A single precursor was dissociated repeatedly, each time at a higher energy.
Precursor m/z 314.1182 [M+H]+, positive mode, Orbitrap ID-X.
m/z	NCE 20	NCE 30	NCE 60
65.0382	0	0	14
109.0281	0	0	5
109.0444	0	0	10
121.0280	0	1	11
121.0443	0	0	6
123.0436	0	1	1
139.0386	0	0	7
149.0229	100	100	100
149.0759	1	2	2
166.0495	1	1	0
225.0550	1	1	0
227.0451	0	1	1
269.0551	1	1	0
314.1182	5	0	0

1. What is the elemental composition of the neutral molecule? C18H16FNO3
2. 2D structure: O=C(NCC1(c2ccc(F)cc2)CC1)c1ccc2c(c1)OCO2
